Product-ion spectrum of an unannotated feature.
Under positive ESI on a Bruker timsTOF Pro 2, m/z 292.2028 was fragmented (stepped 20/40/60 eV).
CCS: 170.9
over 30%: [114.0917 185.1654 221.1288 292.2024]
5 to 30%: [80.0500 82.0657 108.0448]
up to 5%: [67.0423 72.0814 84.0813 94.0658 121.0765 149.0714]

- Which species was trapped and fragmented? [M+H]+
- Anyone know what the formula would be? C16H25N3O2
- Canonical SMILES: COC1CC(CN2CCCC2)N(C(=O)c2[nH]ccc2C)C1
